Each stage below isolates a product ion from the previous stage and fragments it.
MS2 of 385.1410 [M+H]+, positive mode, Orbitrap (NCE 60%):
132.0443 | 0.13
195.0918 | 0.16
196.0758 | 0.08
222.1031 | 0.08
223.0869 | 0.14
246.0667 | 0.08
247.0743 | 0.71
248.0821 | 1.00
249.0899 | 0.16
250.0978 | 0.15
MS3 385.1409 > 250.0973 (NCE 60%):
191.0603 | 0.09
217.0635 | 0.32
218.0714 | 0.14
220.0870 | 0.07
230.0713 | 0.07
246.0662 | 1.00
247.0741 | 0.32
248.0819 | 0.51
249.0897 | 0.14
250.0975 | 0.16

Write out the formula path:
C21H17N6O2+ -(C6H5N3O)-> C15H12N3O+
From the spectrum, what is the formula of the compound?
C21H16N6O2
Connectivity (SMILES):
O=C(Nc1cccc(Cn2nc3ccccn3c2=O)c1)c1ccc2cncn2c1
